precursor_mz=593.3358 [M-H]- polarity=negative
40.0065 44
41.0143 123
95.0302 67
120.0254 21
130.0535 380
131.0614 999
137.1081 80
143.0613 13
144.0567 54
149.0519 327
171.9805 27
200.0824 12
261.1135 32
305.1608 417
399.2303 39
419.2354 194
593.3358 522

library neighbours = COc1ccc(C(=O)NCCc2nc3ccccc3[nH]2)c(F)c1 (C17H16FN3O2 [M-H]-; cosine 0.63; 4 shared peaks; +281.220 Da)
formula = C31H43FN8O3
fragments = 419.2354 C24H28FN6-; 399.2303 C24H27N6-; 137.1081 C8H13N2-; 131.0614 C8H7N2-; 95.0302 C6H4F-
rdbe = 14
smiles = NCCOCCOCCNC(=O)Cc1ccc(Nc2nc(NCc3ccc(F)cc3)nc(NCC3CCCCC3)n2)cc1
name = AP-III-a4
instrument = Orbitrap ID-X, MSn scans merged into one pseudo-MS2
collision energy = merged NCE 20/40/45/60
